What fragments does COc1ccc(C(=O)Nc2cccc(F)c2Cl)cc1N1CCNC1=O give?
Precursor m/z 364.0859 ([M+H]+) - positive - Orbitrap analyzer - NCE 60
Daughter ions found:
#Product m/z,norm. int. [%]
176.0581,100
219.0766,41
133.0522,34
191.0815,23
117.0573,22
148.0757,21
135.0679,17
120.0444,16
